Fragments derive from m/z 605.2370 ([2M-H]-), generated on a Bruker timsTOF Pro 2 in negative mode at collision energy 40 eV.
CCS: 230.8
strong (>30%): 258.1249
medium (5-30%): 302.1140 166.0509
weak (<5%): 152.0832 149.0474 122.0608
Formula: C15H17N3O4
Fragments: 302.1140 C15H16N3O4-, 258.1249 C14H16N3O2-, 166.0509 C8H8NO3-, 122.0608 C7H8NO-
Smiles: CCn1cc(CC(=O)N2CCc3occc3C2C(=O)O)cn1
Name: 5-[2-(1-ethyl-1H-pyrazol-4-yl)acetyl]-4H,5H,6H,7H-furo[3,2-c]pyridine-4-carboxylic acid
